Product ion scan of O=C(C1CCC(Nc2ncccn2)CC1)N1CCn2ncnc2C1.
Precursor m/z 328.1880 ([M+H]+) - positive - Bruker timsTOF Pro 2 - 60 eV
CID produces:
dominant, over 30%	77.0398,81.0710,96.0563,179.0918
intermediate, 5 to 30%	67.0556,69.0456,79.0285,82.0400,95.0493,109.0666,124.0512,125.0849,136.1122,151.0579
minor, up to 5%	170.0938
Ion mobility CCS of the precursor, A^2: 182.5
